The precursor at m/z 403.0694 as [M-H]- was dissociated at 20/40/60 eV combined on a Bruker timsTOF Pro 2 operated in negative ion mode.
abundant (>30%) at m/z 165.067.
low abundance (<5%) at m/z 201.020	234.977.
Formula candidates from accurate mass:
C11H21ClN4O8S (-0.5 ppm), C20H18ClFN2O2S (+1.3 ppm), C10H19ClFN6O6P (-2.3 ppm), C12H16F4N4O5S (-2.7 ppm), C18H17ClF4N2S (+7.3 ppm); 242 CHNOPSFCl formulas within 10 ppm
Give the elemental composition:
C20H18ClFN2O2S
Precursor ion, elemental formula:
C20H17ClFN2O2S-
Which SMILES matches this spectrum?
O=C1CC2(CN1)CC(NC(=O)c1c(F)cccc1Sc1ccc(Cl)cc1)C2
